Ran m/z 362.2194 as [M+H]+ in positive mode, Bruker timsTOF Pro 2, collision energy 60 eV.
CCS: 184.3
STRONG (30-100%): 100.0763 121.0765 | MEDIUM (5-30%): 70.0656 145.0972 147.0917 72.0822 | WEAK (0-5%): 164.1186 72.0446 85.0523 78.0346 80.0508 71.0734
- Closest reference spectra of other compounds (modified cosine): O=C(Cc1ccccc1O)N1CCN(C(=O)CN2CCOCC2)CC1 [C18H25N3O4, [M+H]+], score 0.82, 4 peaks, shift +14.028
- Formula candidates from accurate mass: C18H27N5O3 (+2.0 ppm), C18H35NO2S2 (+3.3 ppm), C15H31N5O3S (-7.3 ppm), C23H27N3O (-9.1 ppm); 25 CHNOPSFCl formulas within 10 ppm
- Assigned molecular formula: C18H27N5O3
- Elemental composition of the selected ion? C18H28N5O3+
- Key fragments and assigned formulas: 147.0917 C9H11N2+, 145.0972 C6H13N2O2+, 121.0765 C7H9N2+, 100.0763 C5H10NO+, 70.0656 C4H8N+
- Loss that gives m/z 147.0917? C9H17N3O3
- Candidate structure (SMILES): CN1CCOC(C(=O)NCCC(=O)N2CCN(c3ccccn3)CC2)C1
